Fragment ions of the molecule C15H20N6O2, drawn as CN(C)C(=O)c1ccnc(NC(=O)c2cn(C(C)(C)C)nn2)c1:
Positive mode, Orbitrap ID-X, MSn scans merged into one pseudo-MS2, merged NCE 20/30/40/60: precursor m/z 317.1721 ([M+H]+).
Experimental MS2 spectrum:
MZ;RA;annotation
114.091;1000;
176.082;882;C9H10N3O+
58.029;747;C2H4NO+
233.104;685;
317.172;442;C15H21N6O2+
57.070;328;C4H9+
205.109;297;
261.110;269;C11H13N6O2+
206.093;239;
72.044;178;C3H6NO+
178.098;174;
149.071;164;C8H9N2O+
